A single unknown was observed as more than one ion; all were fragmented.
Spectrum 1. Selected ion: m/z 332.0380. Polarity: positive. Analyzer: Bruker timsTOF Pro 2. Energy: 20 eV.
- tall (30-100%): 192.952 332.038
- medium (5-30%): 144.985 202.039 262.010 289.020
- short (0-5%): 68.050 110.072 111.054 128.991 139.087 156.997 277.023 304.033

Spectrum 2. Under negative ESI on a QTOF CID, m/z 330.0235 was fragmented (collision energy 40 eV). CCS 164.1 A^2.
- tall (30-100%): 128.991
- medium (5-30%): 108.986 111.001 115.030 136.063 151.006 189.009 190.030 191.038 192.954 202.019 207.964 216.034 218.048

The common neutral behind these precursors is 331.0307 from 332.0380 as [M+H]+, 331.0308 from 330.0235 as [M-H]-.
1. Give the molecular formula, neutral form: C11H11ClFN5O2S
2. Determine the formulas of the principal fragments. from the [M-H]- precursor, 207.964 C6H4ClFNO2S-, 192.954 C6H3ClFO2S-, 136.063 C5H6N5-, 128.991 C6H3ClF-, 111.001 C6H4Cl-
3. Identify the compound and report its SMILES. O=S(=O)(c1ccc(Cl)cc1F)N1CCC(c2nn[nH]n2)C1
